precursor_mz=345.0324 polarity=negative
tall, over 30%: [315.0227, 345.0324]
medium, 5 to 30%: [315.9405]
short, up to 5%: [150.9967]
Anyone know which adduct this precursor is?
[M-H]-
Computed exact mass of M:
346.0399
Chemical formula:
C14H10F4N2O2S
Which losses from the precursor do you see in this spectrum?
CH2O (formaldehyde) to 315.0227
SMILES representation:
O=C(Nc1nc2c(s1)COCC2)c1ccc(F)c(C(F)(F)F)c1
Molecule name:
4-fluoro-N-{4H,6H,7H-pyrano[4,3-d][1,3]thiazol-2-yl}-3-(trifluoromethyl)benzamide
Instrument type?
Bruker timsTOF Pro 2
Collision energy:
20 eV
CCS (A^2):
184.5
